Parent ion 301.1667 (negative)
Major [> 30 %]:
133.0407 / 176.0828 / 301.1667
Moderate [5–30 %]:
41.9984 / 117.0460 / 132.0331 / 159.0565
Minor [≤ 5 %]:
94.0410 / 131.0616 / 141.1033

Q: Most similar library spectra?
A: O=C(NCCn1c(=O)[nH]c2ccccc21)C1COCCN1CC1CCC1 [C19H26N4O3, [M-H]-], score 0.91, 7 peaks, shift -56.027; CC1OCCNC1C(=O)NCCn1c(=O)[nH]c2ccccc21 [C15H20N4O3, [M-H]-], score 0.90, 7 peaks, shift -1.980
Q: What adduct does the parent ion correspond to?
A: [M-H]-
Q: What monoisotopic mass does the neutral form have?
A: 302.1743
Q: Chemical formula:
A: C16H22N4O2
Q: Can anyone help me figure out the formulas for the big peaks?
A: 176.0828 C9H10N3O-, 133.0407 C7H5N2O-, 41.9984 CNO-
Q: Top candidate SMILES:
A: C(=O)(CCC1CCNC1)NCCn1c(=O)[nH]c2ccccc21
Q: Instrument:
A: Orbitrap ID-X, MSn scans merged into one pseudo-MS2
Q: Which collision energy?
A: stepped or merged NCE 20/40/45/60
